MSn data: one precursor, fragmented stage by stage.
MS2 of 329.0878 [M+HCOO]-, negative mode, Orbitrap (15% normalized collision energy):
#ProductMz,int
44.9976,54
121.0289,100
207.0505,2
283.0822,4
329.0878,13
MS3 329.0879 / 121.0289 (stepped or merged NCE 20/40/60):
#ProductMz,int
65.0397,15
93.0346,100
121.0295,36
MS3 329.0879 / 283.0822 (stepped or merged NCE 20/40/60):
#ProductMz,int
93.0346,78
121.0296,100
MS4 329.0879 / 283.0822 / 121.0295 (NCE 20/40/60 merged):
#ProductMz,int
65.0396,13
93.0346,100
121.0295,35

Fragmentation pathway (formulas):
C14H17O9-, minus C7H12O7 gives C7H5O2-
C14H17O9-, minus CH2O2 gives C13H15O7-, minus C6H10O5 gives C7H5O2-
1. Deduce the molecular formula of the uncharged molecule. C13H16O7
2. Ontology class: Organooxygen compounds
3. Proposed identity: Helicin
4. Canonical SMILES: O=Cc1ccccc1OC1OC(CO)C(O)C(O)C1O
5. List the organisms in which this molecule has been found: Crepis foetida
